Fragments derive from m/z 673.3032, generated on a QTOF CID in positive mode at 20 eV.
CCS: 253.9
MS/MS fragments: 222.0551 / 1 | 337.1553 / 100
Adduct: [2M+H]+
Molecular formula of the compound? C20H20N2O3
Assigned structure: CC1(C)CN(C(=O)c2ccc3noc(-c4ccccc4)c3c2)CCO1
